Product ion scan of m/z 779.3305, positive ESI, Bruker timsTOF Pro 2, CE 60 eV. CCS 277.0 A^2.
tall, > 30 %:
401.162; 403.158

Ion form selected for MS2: [2M+Na]+. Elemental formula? C20H27ClN2O3. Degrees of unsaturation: 8.
